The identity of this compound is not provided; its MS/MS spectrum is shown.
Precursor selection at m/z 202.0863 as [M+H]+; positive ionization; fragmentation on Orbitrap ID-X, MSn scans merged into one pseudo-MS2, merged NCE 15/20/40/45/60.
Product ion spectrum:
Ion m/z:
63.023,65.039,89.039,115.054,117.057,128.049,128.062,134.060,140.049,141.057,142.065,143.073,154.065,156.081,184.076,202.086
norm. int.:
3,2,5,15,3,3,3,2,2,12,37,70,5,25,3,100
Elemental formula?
C12H11NO2
Substructures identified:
carboxylic acid; benzene ring; pyridine
Proposed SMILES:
O=C(O)CCc1ccc2cccnc2c1
Record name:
3-(quinolin-7-yl)propanoic acid
